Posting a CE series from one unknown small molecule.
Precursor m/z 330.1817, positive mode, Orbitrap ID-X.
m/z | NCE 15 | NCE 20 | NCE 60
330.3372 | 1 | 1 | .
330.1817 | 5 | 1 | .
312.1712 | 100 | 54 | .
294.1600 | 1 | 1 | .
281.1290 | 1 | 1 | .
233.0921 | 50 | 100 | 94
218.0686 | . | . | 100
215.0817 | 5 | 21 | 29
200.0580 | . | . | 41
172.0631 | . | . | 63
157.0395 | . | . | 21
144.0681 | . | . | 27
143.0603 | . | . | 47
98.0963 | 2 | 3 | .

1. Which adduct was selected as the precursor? [M+H]+
2. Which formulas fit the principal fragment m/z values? 312.1712 C18H22N3O2+, 215.0817 C12H11N2O2+, 200.0580 C11H8N2O2+, 172.0631 C10H8N2O+, 144.0681 C9H8N2+, 143.0603 C9H7N2+
3. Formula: C18H23N3O3
4. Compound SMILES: COc1ccc(C)cc1-n1ccc(C(=O)N(C)CC(O)C2CC2)n1
